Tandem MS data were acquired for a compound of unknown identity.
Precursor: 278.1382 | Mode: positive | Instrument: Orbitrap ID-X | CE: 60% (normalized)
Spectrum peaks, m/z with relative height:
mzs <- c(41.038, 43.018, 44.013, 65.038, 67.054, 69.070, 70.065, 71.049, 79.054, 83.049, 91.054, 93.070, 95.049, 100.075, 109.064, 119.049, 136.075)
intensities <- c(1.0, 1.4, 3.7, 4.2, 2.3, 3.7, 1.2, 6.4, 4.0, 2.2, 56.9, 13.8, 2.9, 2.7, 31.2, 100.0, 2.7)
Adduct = [M+H]+
Formula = C15H19NO4
Smiles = Cc1ccc(C(=O)NC2(CC(=O)O)CCOCC2)cc1
